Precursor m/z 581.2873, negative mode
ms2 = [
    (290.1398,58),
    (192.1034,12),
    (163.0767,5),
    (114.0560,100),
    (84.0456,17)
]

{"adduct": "[2M-H]-", "formula": "C16H21NO4", "smiles": "Cc1cccc(CC(CNC(=O)C2CCOC2)C(=O)O)c1", "instrument": "Bruker timsTOF Pro 2", "collision_energy": "60 eV", "ccs": "244.7"}
